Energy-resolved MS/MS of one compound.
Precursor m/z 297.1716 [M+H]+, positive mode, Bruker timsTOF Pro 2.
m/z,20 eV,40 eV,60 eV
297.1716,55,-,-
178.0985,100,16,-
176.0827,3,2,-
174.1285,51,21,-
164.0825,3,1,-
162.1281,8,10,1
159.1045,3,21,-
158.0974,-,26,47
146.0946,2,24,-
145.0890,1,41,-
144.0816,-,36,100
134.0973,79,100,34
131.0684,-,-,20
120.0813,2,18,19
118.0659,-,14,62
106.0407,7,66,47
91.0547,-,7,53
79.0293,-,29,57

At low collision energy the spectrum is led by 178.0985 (C9H12N3O+); at high energy, 144.0816 (C10H10N+) takes over.
1. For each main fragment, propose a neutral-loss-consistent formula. 178.0985 C9H12N3O+, 174.1285 C12H16N+, 162.1281 C11H16N+, 159.1045 C11H13N+, 158.0974 C11H12N+, 145.0890 C10H11N+, 144.0816 C10H10N+, 134.0973 C9H12N+
2. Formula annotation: C17H20N4O
3. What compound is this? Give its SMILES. CCC1CN(C)c2ccccc2CN1C(=O)c1cnccn1
